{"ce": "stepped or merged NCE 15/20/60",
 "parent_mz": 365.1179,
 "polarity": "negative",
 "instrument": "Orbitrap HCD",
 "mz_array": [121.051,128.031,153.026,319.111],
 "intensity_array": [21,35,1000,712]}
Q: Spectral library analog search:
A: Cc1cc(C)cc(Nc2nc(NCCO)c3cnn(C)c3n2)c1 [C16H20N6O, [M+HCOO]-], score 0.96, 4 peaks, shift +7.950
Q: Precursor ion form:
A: [M+HCOO]-
Q: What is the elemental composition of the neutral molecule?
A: C14H14F2N6O
Q: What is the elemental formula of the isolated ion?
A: C15H15F2N6O3-
Q: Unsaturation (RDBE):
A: 10
Q: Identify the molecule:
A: 2-((6-((3,4-difluorophenyl)amino)-1-methyl-1H-pyrazolo[3,4-d]pyrimidin-4-yl)amino)ethanol
Q: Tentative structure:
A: Cn1ncc2c(NCCO)nc(Nc3ccc(F)c(F)c3)nc21
